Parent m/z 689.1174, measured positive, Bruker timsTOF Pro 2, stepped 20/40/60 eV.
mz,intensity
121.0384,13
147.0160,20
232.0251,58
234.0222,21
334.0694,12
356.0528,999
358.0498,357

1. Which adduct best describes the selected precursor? [2M+Na]+
2. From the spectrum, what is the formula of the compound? C14H12ClN5O3
3. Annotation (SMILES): Cc1cc(NC(=O)NCc2nc(-c3ccc(Cl)cc3)no2)no1
4. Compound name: 1-{[3-(4-chlorophenyl)-1,2,4-oxadiazol-5-yl]methyl}-3-(5-methyl-1,2-oxazol-3-yl)urea
